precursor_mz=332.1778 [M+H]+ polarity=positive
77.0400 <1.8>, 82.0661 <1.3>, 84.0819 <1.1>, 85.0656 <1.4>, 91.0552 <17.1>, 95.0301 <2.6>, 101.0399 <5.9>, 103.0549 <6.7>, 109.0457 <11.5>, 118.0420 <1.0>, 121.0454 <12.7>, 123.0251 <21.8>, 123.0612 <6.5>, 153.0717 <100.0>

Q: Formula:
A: C18H22FN3O2
Q: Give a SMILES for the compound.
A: C1CC(n2ccnc2)CCN1C(=O)C(C)(OC)c1ccccc1F
Q: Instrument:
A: Bruker timsTOF Pro 2
Q: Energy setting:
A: 60 eV
Q: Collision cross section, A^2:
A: 176.3
